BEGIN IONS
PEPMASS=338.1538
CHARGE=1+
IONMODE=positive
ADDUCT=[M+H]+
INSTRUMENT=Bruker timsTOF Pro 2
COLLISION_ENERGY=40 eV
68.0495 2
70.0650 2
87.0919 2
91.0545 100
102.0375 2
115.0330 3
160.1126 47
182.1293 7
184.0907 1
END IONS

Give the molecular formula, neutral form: C16H23N3O3S. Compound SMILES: O=C(C1CCCN1S(=O)(=O)Cc1ccccc1)N1CCNCC1.
